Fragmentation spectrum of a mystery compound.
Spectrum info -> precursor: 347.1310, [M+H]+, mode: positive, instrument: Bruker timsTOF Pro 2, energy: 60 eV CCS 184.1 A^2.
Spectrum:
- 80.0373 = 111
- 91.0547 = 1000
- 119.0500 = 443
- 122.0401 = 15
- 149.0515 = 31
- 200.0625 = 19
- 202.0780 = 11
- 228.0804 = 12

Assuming [M+H]+, subtracting the adduct gives 347.1310 - 1.0073 = 346.1237 Da for the neutral.
My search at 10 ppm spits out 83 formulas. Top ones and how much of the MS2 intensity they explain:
C20H15FN4O +2.1 ppm, 100%
C12H22N6O2S2 -2.4 ppm, 100%
C10H16F2N10S -3.2 ppm, 100%
Coverage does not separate C20H15FN4O from C12H22N6O2S2; the formula is C20H15FN4O (+2.1 ppm, RDBE 15).
Diagnostic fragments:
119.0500 C8H7O+, loss of C12H9FN4
91.0547 C7H7+, loss of C13H9FN4O
Q: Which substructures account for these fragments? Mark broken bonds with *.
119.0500 *C(=O)c1ccc(C)cc1
91.0547 *c1ccc(C)cc1
With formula C20H15FN4O, the structure that explains the spectrum is c1cc(F)ccc1-c1nc2ncccn2c1NC(=O)c1ccc(C)cc1.
